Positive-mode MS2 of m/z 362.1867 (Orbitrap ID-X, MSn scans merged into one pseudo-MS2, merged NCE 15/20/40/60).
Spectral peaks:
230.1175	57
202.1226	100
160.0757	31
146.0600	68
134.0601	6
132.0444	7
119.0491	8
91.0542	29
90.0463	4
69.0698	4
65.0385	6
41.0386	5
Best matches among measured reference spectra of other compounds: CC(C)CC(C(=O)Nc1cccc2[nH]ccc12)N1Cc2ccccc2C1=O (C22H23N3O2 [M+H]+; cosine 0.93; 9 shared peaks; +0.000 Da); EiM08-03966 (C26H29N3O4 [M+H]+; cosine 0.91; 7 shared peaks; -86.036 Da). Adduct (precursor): [M+H]+. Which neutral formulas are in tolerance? C16H28ClF4NO (-0.4 ppm), C22H23N3O2 (+1.1 ppm), C11H26ClF2N7O2 (-2.9 ppm), C17H23F4N3O (+4.7 ppm), C13H30Cl2FN5O (-4.8 ppm); 29 CHNOPSFCl formulas within 5 ppm. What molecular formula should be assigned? C22H23N3O2. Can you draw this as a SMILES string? CC(C)CC(C(=O)Nc1ccc2[nH]ccc2c1)N1Cc2ccccc2C1=O.
